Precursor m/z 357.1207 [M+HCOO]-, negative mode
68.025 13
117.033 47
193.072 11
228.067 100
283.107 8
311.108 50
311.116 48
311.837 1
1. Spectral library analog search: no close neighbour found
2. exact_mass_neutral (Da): 312.1222
3. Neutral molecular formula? C16H16N4O3
4. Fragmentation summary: 311.116 C16H15N4O3-; 228.067 C13H10NO3-; 117.033 C8H5O-
5. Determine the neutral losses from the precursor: CH2O2 (formic acid from the adduct) to 311.116
6. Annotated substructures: amide; alcohol; benzene ring; pyrrolidine; furan
7. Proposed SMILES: n1(CC2(O)CCN(C(=O)c3cc4ccccc4o3)C2)ccnn1
8. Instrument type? Bruker timsTOF Pro 2
9. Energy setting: stepped 20/40/60 eV
10. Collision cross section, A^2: 183.1
